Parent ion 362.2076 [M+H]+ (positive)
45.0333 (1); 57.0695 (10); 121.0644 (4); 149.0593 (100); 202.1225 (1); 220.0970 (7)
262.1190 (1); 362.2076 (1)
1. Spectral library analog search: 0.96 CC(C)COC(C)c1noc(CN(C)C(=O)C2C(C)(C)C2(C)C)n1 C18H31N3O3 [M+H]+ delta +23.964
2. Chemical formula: C19H27N3O4
3. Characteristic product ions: 57.0695 = butyl cation
4. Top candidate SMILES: CCOc1ccccc1C(=O)N(C)Cc1nc(C(C)OCC(C)C)no1
5. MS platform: Orbitrap ID-X
6. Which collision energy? NCE 15%
